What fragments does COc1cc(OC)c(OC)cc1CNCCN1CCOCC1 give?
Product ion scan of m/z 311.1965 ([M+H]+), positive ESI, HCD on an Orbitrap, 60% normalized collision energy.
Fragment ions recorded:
Tall (above 30% of base peak): 136.0519 [C8H8O2+] / 151.0753 [C9H11O2+] / 181.0860 [C10H13O3+]
Medium (5-30%): 78.0463 [C6H6+] / 91.0542 [C7H7+] / 107.0491 [C7H7O+] / 108.0569 [C7H8O+] / 121.0284 [C7H5O2+]
Short (below 5%): 65.0386 [C5H5+] / 79.0541 [C6H7+] / 80.0620 [C6H8+] / 122.0726 [C8H10O+] / 138.0675 [C8H10O2+] / 153.0910 [C9H13O2+]
